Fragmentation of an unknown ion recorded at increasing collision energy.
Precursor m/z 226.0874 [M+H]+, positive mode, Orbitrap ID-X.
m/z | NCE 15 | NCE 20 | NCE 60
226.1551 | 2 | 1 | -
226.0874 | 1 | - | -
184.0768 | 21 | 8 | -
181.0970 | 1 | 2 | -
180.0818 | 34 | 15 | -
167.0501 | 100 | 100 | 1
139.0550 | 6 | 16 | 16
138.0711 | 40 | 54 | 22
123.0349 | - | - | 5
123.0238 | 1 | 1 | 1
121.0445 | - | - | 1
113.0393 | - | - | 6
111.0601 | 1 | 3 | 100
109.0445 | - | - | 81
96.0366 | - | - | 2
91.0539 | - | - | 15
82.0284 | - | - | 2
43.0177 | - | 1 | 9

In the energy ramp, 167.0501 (C9H8FO2+) starts as the base peak and 111.0601 (C7H8F+) ends as it.
{"formula": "C11H12FNO3", "name": "2-acetamido-2-(4-fluoro-3-methylphenyl)acetic acid", "smiles": "CC(=O)NC(C(=O)O)c1ccc(F)c(C)c1"}
